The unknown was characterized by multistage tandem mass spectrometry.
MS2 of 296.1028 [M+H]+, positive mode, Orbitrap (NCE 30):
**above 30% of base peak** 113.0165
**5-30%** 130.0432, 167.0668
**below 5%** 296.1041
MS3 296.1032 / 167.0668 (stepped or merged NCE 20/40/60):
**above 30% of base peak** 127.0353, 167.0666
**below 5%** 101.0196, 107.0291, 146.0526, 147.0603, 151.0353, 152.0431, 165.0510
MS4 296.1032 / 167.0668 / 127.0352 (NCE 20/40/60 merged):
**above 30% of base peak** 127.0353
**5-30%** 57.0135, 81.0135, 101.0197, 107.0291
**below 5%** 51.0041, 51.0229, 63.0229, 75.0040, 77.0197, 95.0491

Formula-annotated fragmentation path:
C14H16F2N3S+, minus C4H7N3S gives C10H9F2+, minus C3H4 gives C7H5F2+
What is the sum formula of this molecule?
C14H15F2N3S
Known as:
Nepicastat
What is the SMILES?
NCc1c[nH]c(=S)n1C1CCc2c(F)cc(F)cc2C1
